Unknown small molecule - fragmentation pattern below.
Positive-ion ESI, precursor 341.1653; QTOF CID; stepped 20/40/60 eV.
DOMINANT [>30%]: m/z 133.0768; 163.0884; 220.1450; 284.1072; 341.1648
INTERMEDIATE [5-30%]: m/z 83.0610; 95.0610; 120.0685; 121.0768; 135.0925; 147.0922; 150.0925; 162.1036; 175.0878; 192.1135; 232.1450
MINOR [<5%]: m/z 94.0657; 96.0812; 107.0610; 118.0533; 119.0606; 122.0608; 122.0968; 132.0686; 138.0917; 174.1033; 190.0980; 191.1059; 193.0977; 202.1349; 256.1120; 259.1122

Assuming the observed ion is [M+H]+, M is 341.1653 - 1.0073 = 340.1580 Da.
44 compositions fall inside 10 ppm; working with C15H24N4O3S (+3.3 ppm; RDBE 6).
Product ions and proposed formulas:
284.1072 C12H18N3O3S+, loss of C3H7N
232.1450 C13H18N3O+, loss of C2H7NO2S
220.1450 C12H18N3O+, loss of C3H7NO2S
175.0878 C10H11N2O+, loss of C5H14N2O2S
163.0884 C6H15N2OS+, loss of C9H10N2O2
150.0925 C9H12NO+, loss of C6H13N3O2S
135.0925 C8H11N2+, loss of C7H14N2O3S
133.0768 C8H9N2+, loss of C7H16N2O3S
121.0768 C7H9N2+, loss of C8H16N2O3S
Fragments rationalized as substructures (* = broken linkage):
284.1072 *C(=O)CCC(CNS(=O)(=O)CC)C(*)c1nccn1C
232.1450 *CC1CCC(=O)N(C2CC2)C1c1nccn1C
220.1450 *C1CCC(=O)N(C2CC2)C1c1nccn1C
150.0925 *CC1CCC(=O)N(C2CC2)C1*
Structure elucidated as N1(C2CC2)C(=O)CCC(CNS(=O)(=O)CC)C1c1nccn1C; its formula is C15H24N4O3S.
